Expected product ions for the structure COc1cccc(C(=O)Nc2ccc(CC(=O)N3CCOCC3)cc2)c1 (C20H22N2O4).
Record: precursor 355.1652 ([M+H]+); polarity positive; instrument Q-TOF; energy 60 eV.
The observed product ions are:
135.045 93 C8H7O2+
132.045 4 C8H6NO+
107.050 100 C7H7O+
92.026 34 C6H4O+
88.076 14 C4H10NO+
79.055 8 C6H7+
77.039 71 C6H5+
70.066 4 C4H8N+
